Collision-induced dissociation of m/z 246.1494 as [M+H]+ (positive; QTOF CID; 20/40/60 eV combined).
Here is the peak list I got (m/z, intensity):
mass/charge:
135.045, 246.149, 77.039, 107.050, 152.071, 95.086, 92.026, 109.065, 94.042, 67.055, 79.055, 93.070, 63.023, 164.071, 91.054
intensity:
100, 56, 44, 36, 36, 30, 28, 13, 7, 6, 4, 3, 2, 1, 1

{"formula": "C15H19NO2", "smiles": "COc1cccc(C(=O)NC2CCCC3CC32)c1"}
